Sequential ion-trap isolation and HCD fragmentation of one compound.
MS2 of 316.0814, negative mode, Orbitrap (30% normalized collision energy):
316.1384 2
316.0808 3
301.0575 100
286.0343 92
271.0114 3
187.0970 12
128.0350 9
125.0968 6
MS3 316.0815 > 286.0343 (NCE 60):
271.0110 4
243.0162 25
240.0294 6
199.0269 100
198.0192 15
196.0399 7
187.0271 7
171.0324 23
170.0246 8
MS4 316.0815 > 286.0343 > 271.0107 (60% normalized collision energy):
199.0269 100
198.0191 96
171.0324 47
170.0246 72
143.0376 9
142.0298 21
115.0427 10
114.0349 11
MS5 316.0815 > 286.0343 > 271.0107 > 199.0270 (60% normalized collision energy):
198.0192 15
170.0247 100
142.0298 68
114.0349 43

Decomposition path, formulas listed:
C16H14NO6- -(C2H6)-> C14H8NO6- -(CH3)-> C13H5NO6-
1. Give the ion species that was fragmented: [M-H]-
2. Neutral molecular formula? C16H15NO6
3. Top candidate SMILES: COc1c(O)ccc2c(=O)c3c(O)cc(O)c(OC)c3n(C)c12
4. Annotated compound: buxifoliadine-H
